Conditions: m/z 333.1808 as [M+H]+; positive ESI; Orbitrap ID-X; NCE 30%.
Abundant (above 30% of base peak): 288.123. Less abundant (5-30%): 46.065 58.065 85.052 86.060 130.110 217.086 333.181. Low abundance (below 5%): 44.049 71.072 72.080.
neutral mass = 332.1736
precursor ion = C18H25N2O4+
fragments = 288.123 C16H18NO4+, 85.052 C4H7NO+, 46.065 C2H8N+
neutral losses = C2H7N (dimethylamine or ethylamine) to 288.123
diagnostic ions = 58.065 = dimethyliminium
formula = C18H24N2O4
rdbe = 8
groups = amide, tertiary amine, benzene ring
smiles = Cc1c(C)c2ccc(OCC(=O)NCCN(C)C)c(C)c2oc1=O
